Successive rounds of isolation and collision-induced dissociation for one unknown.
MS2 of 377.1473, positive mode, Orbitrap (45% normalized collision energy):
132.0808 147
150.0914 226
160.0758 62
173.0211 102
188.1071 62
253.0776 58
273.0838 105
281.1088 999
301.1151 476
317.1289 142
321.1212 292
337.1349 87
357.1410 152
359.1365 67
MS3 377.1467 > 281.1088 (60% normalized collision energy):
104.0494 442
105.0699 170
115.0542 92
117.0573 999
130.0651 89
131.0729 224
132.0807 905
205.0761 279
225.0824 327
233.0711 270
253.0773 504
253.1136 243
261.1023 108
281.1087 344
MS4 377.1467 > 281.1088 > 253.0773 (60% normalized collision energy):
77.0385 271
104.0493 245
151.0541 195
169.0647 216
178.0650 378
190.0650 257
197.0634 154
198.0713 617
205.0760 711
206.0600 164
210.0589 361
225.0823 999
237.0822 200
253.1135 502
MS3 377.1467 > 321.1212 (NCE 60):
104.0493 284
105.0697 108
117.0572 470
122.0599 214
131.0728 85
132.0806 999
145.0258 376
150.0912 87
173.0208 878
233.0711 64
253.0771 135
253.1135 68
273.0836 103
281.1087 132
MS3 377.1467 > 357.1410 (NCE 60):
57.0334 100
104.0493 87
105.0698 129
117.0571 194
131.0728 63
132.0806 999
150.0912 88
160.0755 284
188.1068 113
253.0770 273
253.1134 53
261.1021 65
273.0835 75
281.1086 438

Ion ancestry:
C20H20F3N2O2+ -(C3H6F2O)-> C17H14FN2O+ -(C2H4)-> C15H10FN2O+
C20H20F3N2O2+ -(C3H4O)-> C17H16F3N2O+
C20H20F3N2O2+ -(FH)-> C20H19F2N2O2+
ADDUCT	[M+H]+
FORMULA	C20H19F3N2O2
SMILES	CCC(=O)N1CCCc2ccc(NC(=O)c3ccccc3C(F)(F)F)cc21
